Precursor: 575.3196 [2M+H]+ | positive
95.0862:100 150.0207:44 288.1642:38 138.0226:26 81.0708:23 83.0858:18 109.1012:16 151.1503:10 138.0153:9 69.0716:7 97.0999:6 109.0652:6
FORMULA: C14H25NO3S
FRAGMENTS: 288.1642 C14H26NO3S+, 151.1503 C11H19+, 138.0226 C3H8NO3S+, 109.1012 C8H13+, 95.0862 C7H11+, 83.0858 C6H11+, 81.0708 C6H9+, 69.0716 C5H9+
SMILES: CS(=O)(=O)CC(=O)N1CCCC1CC1CCCCC1
NAME: 1-[2-(cyclohexylmethyl)pyrrolidin-1-yl]-2-methanesulfonylethan-1-one
INSTRUMENT: Bruker timsTOF Pro 2
COLLISION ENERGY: 60 eV
CCS: 233.2
